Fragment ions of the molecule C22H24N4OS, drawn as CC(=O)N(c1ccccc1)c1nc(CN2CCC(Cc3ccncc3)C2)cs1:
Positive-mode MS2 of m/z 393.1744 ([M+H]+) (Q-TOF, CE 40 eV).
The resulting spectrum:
231.059	16	C12H11N2OS+
191.044	6
189.049	100	C10H9N2S+
163.124	3	C10H15N2+
128.017	16
Ion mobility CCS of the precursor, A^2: 188.0
